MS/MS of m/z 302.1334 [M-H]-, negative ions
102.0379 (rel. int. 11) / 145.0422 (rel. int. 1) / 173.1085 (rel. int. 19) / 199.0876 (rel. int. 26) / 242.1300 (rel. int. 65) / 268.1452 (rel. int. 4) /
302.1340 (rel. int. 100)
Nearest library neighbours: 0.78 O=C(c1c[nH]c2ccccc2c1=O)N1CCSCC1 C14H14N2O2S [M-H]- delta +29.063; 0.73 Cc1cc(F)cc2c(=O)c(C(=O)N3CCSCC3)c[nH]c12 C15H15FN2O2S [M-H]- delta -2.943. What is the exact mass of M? 303.1405. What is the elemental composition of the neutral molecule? C16H21N3OS. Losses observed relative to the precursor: H2S (hydrogen sulfide) to 268.1452. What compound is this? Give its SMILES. Cc1cccc2[nH]cc(CCNC(=O)N3CCSCC3)c12. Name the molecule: N-[2-(4-methyl-1H-indol-3-yl)ethyl]thiomorpholine-4-carboxamide. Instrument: Bruker timsTOF Pro 2. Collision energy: 20 eV. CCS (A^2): 168.6.
